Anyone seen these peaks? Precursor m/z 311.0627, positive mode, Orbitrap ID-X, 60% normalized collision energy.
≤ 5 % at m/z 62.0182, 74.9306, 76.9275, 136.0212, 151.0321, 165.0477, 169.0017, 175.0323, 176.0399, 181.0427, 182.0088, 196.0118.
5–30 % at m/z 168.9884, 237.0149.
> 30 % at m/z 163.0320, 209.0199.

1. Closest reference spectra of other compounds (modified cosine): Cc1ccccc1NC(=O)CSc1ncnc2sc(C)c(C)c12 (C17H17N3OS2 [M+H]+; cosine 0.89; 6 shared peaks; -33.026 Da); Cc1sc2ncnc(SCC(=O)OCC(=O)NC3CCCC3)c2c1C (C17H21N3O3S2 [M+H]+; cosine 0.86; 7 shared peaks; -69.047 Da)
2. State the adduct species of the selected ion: [M+H]+
3. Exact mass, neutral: 310.0558
4. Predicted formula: C12H14N4O2S2
5. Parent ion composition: C12H15N4O2S2+
6. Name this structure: N-{[(5,6-dimethylthieno[2,3-d]pyrimidin-4-yl)sulfanyl]acetyl}-N'-methylurea
7. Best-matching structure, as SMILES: n1cnc2sc(C)c(C)c2c1SCC(=O)NC(=O)NC
